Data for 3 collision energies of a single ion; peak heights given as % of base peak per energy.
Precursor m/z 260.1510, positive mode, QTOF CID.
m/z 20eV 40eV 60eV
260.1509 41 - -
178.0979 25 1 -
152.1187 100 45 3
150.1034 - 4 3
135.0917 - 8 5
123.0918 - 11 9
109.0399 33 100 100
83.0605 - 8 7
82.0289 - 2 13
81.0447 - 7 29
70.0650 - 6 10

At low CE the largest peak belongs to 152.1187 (C8H14N3+); by high CE, 109.0399 (C5H5N2O+) is largest.
Q: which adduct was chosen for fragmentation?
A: [M+H]+
Q: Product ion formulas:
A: 178.0979 C9H12N3O+, 152.1187 C8H14N3+, 123.0918 C7H11N2+, 109.0399 C5H5N2O+, 82.0289 C4H4NO+, 81.0447 C4H5N2+, 70.0650 C4H8N+
Q: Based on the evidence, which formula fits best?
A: C13H17N5O
Q: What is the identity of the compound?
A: 1-(5-methyl-1H-pyrazole-4-carbonyl)-3-(1H-pyrazol-5-yl)piperidine
Q: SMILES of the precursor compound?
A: Cc1[nH]ncc1C(=O)N1CCCC(c2ccn[nH]2)C1
